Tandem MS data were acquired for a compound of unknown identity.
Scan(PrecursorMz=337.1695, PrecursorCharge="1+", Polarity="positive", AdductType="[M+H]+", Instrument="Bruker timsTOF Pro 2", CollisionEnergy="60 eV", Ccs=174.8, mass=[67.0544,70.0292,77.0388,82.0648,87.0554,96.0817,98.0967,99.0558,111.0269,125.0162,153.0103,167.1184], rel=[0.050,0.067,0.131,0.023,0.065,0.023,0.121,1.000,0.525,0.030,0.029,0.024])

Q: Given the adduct [M+H]+, what is the neutral mass? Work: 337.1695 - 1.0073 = 336.1622 Da.
Exam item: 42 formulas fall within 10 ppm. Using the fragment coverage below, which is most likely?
C16H24N4O2S +0.7 ppm, 100%
C13H22F2N4O4 +3.9 ppm, 100%
C12H20N10S +8.7 ppm, 100%
Explained-intensity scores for C16H24N4O2S and C12H20N10S are indistinguishable; the molecular formula is C16H24N4O2S (+0.7 ppm, RDBE 7).
Peak-by-peak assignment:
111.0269 C6H7S+, loss of C10H18N4O2
99.0558 C4H7N2O+, loss of C12H18N2OS
98.0967 C6H12N+, loss of C10H13N3O2S
87.0554 C3H7N2O+, loss of C13H18N2OS
77.0388 C6H5+, loss of C10H20N4O2S
70.0292 C3H4NO+, loss of C13H21N3OS
67.0544 C5H7+, loss of C11H18N4O2S
Here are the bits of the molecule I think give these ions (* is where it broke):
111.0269 *C(C)c1ccsc1
99.0558 *CN1CCNC1=O
98.0967 *CC1CCN(*)CC1
87.0554 *N1CCNC1=O
These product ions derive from CC(NC(=O)N1CCC(CN2CCNC2=O)CC1)c1ccsc1, molecular formula C16H24N4O2S.
